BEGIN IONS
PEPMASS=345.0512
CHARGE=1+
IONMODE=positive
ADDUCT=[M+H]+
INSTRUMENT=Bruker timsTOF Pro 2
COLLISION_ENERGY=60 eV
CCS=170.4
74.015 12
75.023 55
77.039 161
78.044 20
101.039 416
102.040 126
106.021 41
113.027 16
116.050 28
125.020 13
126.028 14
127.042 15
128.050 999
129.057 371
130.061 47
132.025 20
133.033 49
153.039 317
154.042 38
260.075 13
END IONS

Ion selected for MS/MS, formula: C17H11F2N2O2S+
Q: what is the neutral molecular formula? C17H10F2N2O2S
What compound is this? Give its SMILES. C#Cc1cc(F)c(NS(=O)(=O)c2cccc3cccnc23)c(F)c1
